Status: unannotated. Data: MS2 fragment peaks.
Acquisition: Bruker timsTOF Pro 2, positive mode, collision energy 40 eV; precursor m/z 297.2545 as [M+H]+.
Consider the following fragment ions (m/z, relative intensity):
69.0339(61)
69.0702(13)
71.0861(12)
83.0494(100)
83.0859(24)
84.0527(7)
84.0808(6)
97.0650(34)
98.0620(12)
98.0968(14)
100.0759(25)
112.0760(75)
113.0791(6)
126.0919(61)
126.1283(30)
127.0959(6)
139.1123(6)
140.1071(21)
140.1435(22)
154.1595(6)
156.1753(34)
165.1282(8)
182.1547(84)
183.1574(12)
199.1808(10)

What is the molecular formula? C17H32N2O2. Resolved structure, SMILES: C1C(C)(C)CCN(C(=O)NC2CCOCC2C)CC1(C)C.
